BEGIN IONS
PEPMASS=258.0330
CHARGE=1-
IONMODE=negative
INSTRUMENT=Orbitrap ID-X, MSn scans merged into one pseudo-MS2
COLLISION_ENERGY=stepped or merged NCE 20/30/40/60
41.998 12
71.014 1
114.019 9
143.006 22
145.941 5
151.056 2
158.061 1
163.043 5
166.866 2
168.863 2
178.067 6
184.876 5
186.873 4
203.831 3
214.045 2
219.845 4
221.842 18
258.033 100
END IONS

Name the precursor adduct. [M-H]-
Which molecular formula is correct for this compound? C11H11ClFNO3
Index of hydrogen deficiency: 6
Canonical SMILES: N(C(=O)c1cc(C)c(F)cc1Cl)C(C)C(=O)O
